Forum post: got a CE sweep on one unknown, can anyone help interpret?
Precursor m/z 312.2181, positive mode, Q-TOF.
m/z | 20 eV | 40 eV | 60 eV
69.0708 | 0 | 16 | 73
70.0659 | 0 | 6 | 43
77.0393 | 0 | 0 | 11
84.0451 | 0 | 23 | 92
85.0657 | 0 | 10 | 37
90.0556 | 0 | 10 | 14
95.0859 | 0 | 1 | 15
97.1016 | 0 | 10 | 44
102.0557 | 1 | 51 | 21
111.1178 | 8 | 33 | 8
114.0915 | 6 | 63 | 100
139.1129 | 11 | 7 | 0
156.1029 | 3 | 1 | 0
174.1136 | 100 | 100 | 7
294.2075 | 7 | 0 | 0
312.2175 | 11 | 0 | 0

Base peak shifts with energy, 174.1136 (C8H16NO3+) first, then 114.0915 (C6H12NO+) at the top of the ramp.
{"adduct": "[M+H]+", "fragments": "174.1136 C8H16NO3+; 139.1129 C9H15O+; 114.0915 C6H12NO+; 111.1178 C8H15+; 102.0557 C4H8NO2+; 97.1016 C7H13+; 95.0859 C7H11+; 90.0556 C3H8NO2+", "formula": "C17H29NO4", "smiles": "O=C(O)CCN(C(=O)CC1CCCCCC1)C1CCOCC1", "name": "3-[2-cycloheptyl-N-(oxan-4-yl)acetamido]propanoic acid"}
